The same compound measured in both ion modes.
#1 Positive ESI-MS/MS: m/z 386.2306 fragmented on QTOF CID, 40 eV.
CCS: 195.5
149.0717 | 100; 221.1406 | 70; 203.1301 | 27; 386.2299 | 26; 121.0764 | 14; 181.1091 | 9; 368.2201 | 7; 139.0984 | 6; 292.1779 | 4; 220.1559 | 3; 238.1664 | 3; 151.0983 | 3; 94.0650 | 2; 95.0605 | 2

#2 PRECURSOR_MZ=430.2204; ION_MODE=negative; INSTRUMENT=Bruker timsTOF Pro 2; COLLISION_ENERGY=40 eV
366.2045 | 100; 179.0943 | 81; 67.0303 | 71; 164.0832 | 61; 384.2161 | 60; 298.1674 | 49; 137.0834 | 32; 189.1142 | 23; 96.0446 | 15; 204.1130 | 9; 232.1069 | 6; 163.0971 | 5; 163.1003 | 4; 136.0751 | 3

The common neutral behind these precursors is 385.2233 from 386.2306 as [M+H]+; 385.2222 from 430.2204 as [M+HCOO]-.
Formula	C19H27N7O2
Fragments	from the [M+H]+ precursor, 221.1406 C11H17N4O+, 203.1301 C11H15N4+, 181.1091 C8H13N4O+, 149.0717 C8H9N2O+, 121.0764 C7H9N2+
Smiles	CN(C)c1cc(N2CC(O)CC2CNC(=O)C2CC(n3cccn3)C2)ncn1
